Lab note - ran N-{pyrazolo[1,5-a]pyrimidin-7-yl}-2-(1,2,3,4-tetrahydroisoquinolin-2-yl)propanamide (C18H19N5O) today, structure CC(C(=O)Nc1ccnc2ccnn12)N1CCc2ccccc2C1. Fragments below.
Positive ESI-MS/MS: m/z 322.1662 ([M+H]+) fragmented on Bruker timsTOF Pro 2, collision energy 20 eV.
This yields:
#m/z|RelativeIntensity
160.1128|999
322.1673|287
188.1076|99
189.0776|56
